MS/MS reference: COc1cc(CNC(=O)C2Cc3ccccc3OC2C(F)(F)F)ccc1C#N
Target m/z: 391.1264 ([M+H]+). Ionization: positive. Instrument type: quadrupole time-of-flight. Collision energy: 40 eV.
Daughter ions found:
strong (>30%): 146.061
medium (5-30%): 116.050 [C8H6N+] 201.053 [C10H8F3O+]
weak (<5%): 89.039 [C7H5+] 91.054 [C7H7+] 118.065 [C8H8N+]
